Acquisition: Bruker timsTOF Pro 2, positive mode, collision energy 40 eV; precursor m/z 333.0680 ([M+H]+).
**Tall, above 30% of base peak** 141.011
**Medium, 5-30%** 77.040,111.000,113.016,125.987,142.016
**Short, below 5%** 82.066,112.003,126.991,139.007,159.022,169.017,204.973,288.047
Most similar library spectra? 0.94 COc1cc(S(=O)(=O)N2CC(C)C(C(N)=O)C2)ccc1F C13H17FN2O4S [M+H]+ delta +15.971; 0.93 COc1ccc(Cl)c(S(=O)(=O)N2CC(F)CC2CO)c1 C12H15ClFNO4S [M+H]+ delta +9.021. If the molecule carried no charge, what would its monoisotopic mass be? 332.0598. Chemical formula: C13H17ClN2O4S. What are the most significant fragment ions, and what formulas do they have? 141.011 C7H6ClO+; 113.016 C6H6Cl+; 111.000 C6H4Cl+; 82.066 C5H8N+; 77.040 C6H5+. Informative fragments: 77.040 = phenyl. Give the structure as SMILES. COc1ccc(Cl)c(S(=O)(=O)N2CC(C)C(C(N)=O)C2)c1. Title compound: (3S,4S)-1-(2-chloro-5-methoxybenzenesulfonyl)-4-methylpyrrolidine-3-carboxamide.
